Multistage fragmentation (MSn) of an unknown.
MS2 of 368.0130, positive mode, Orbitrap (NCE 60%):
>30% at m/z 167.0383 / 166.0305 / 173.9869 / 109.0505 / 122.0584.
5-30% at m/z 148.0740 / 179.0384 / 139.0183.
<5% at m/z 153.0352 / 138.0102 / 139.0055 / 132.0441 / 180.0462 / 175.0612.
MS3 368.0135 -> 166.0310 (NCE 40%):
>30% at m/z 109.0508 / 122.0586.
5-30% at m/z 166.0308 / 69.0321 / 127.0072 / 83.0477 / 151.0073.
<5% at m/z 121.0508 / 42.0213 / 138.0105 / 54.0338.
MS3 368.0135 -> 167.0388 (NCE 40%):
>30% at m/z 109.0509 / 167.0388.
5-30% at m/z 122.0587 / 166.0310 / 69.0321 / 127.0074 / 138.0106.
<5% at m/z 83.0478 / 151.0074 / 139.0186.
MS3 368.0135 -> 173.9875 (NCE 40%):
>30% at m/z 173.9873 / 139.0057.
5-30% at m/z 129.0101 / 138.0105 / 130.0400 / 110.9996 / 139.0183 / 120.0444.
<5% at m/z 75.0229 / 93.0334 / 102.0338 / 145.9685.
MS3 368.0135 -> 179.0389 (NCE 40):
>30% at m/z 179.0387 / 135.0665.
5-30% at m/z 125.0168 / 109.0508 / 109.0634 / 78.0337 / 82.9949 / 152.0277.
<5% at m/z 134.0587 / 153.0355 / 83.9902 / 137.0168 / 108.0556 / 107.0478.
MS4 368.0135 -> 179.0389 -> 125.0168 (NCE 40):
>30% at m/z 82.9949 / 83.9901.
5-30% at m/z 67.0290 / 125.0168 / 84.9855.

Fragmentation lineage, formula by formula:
C14H12Cl2N5OS+ -(C8H5Cl2NO)-> C6H7N4S+
C14H12Cl2N5OS+ -(C7H6N4OS)-> C7H6Cl2N+
C14H12Cl2N5OS+ -(C7H5Cl2NO)-> C7H7N4S+ -(C2H2N2)-> C5H5N2S+
1. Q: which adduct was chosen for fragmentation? [M+H]+
2. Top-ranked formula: C14H11Cl2N5OS
3. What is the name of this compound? N-(2,6-dichlorophenyl)-2-[(7-methyl[1,2,4]triazolo[4,3-a]pyrimidin-5-yl)sulfanyl]acetamide
4. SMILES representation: Cc1cc(SCC(=O)Nc2c(Cl)cccc2Cl)n2cnnc2n1
